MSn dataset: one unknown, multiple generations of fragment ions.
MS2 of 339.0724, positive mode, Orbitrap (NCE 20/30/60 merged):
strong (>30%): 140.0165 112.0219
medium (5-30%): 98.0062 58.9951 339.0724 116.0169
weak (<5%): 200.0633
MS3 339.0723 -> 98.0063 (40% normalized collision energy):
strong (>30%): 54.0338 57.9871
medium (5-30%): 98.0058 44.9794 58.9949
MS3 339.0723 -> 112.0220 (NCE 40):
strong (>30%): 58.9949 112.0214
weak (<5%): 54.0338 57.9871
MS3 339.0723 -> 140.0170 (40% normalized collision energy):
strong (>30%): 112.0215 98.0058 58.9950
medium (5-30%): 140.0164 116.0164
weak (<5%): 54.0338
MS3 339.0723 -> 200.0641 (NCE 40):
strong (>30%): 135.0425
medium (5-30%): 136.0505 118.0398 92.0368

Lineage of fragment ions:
C14H13F2N4O2S+ -(C10H9F2N3O2)-> C4H4NS+
C14H13F2N4O2S+ -(C9H7F2N3O2)-> C5H6NS+
ADDUCT	[M+H]+
FORMULA	C14H12F2N4O2S
SMILES	FC(F)COc1ncccc1-c1noc(CCc2nccs2)n1
